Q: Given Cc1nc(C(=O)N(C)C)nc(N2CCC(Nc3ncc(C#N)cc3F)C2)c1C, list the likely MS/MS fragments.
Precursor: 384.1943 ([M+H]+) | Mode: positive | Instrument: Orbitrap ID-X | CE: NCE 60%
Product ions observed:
162.0461 | 100.0
190.0775 | 79.1
174.1027 | 13.1
163.0978 | 7.1
140.0819 | 5.2
122.0712 | 4.9
53.0386 | 4.3
134.0712 | 4.1
146.0711 | 4.0
173.0509 | 4.0
175.0984 | 3.8
81.0446 | 3.7
